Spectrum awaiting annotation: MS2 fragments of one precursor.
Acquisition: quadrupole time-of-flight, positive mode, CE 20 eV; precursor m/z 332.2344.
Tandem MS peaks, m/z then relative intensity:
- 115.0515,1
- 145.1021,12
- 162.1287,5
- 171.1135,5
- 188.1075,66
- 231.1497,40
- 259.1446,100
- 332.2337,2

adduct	[M+H]+
precursor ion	C19H30N3O2+
formula	C19H29N3O2
rdbe	7
smiles	c1cccc(C2CC(C)N(C(=O)NC(C)C(=O)NC(C)CC)C2)c1
